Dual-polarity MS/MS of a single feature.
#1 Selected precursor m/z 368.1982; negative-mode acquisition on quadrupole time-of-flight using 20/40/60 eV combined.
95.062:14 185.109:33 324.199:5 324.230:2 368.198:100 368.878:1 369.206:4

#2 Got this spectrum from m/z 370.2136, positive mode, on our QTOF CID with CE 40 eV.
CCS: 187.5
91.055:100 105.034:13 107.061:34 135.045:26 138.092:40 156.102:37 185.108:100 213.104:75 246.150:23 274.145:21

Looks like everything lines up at 369.2055 from 368.1982 as [M-H]-, 369.2063 from 370.2136 as [M+H]+ neutral.
- Write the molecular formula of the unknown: C21H27N3O3
- Write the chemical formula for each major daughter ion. from the [M+H]+ precursor, 213.104 C13H13N2O+; 185.108 C12H13N2+; 156.102 C8H14NO2+; 138.092 C8H12NO+; 91.055 C7H7+
- Predicted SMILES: Cc1cc(C)n(Cc2ccc(C(=O)N3CCCCC3CCC(=O)O)cc2)n1
